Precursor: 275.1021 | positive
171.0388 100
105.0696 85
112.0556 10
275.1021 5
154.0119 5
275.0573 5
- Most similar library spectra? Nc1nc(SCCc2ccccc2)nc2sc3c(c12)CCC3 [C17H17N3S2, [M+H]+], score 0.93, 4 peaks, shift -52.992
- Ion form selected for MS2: [M+H]+
- What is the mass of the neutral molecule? 274.0940
- What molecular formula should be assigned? C15H15FN2S
- What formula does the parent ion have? C15H16FN2S+
- Major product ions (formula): 171.0388 C7H8FN2S+, 112.0556 C6H7FN+, 105.0696 C8H9+
- Write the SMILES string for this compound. c1ccc(C(C)NC(=S)Nc2ccc(F)cc2)cc1
- Instrument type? Orbitrap ID-X
- Collision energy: NCE 20%
